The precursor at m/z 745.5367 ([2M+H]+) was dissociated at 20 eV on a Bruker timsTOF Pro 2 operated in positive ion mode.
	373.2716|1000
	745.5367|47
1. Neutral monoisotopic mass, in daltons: 372.2638
2. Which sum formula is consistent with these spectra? C20H32N6O
3. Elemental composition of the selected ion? C40H65N12O2+
